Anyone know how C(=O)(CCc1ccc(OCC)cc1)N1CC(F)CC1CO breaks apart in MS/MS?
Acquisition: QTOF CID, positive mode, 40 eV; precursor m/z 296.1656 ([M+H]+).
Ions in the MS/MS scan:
- Tall, over 30%: 102.071 [C5H9FN+] / 107.050 [C7H7O+] / 120.083 [C5H11FNO+] / 135.081
- Medium, 5 to 30%: 82.066 [C5H8N+]
- Short, up to 5%: 77.039 [C6H5+] / 121.068 / 167.017
CCS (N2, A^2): 165.5
